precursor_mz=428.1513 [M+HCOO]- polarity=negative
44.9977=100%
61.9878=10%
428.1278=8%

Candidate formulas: C19H27Cl2N3O (-0.1 ppm), C14H23F6NO4 (-0.1 ppm), C15H19F2N7O3 (+3.5 ppm), C16H26N5O2PS (-3.6 ppm), C13H21F4N7S (+4.1 ppm); 47 CHNOPSFCl formulas within 5 ppm
What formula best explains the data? C19H27Cl2N3O
Q: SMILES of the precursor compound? c1(C2CC2CNC(=O)N2CCC(CN(C)C)CC2)ccc(Cl)cc1Cl
Instrument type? Orbitrap ID-X
Which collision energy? NCE 15/20/60 merged
